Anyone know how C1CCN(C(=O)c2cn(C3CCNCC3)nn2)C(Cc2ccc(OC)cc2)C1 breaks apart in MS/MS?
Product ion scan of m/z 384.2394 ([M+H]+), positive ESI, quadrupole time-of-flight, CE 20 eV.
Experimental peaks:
Medium [5-30%]	82.0664 84.0820 151.0872 204.1387 256.1344 258.1498 275.1758 338.2236 356.2340
Large [30-100%]	206.1547 273.1606 301.1803 384.2406
Collision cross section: 191.1
